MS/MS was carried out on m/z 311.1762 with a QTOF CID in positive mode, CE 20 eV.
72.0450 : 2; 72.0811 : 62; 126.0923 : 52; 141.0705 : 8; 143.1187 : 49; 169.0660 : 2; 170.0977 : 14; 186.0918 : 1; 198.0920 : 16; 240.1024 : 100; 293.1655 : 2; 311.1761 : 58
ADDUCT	[M+H]+
CANDIDATE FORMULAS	C19H22N2O2 (+2.6 ppm), C9H23FN8OS (-3.3 ppm), C12H19FN8O (+7.5 ppm), C14H20F2N6 (-9.1 ppm); 25 CHNOPSFCl formulas within 10 ppm
FORMULA	C19H22N2O2
PRECURSOR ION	C19H23N2O2+
FRAGMENTS	240.1024 C15H14NO2+, 198.0920 C13H12NO+, 143.1187 C7H15N2O+, 126.0923 C7H12NO+, 72.0811 C4H10N+
GROUPS	amide, benzene ring, pyrrolidine
SMILES	O=C(Cc1ccc2ccccc2c1)NCCC(=O)N1CCCC1
